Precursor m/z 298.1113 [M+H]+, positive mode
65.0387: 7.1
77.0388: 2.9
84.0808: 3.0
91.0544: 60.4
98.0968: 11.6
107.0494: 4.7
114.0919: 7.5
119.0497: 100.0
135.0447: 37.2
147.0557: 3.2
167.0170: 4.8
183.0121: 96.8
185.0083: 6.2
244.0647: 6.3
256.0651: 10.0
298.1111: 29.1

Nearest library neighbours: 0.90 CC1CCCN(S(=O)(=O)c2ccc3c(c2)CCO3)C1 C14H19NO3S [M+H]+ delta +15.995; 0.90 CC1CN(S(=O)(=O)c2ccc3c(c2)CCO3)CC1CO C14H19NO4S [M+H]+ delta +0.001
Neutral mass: 297.1035
Possible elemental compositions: C14H19NO4S (+1.8 ppm), C11H17F2NO6 (+5.5 ppm), C12H16FN5OS (-6.5 ppm); 31 CHNOPSFCl formulas within 10 ppm
Assigned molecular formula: C14H19NO4S
Functional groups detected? sulfonamide, benzene ring, morpholine
Give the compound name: 4-(2,3-dihydro-1-benzofuran-5-sulfonyl)-2-ethylmorpholine
In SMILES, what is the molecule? CCC1CN(S(=O)(=O)c2ccc3c(c2)CCO3)CCO1
MS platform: Bruker timsTOF Pro 2
Which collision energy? 20/40/60 eV combined
CCS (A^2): 164.7
